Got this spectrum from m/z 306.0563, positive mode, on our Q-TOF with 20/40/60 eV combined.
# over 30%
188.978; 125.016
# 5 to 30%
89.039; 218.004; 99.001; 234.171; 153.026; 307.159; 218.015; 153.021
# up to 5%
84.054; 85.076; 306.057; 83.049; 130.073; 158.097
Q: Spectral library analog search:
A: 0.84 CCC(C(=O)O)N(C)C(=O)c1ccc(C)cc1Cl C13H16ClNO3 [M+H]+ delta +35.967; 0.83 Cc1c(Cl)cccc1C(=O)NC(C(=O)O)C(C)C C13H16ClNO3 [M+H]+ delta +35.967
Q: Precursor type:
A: [M+H]+
Q: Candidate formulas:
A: C12H16ClNO4S (+0.5 ppm), C11H16NO5PS (+1.1 ppm), C16H10F3NS (+1.4 ppm), C8H12ClN7O2S (+9.4 ppm); 64 CHNOPSFCl formulas within 10 ppm
Q: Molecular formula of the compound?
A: C12H16ClNO4S
Q: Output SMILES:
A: Cc1ccc(S(=O)(=O)NCC2(CO)COC2)cc1Cl
